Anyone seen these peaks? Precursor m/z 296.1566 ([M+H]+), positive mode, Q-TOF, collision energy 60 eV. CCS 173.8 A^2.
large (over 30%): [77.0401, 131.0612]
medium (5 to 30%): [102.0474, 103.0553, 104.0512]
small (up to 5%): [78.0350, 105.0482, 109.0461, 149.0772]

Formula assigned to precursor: C18H19FN3+
What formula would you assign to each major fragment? 131.0612 C8H7N2+, 103.0553 C8H7+, 77.0401 C6H5+
Formula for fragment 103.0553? C8H7+
What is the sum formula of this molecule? C18H18FN3
Please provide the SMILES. C1CN(Cc2ccc3cn[nH]c3c2)CC1c1ccccc1F
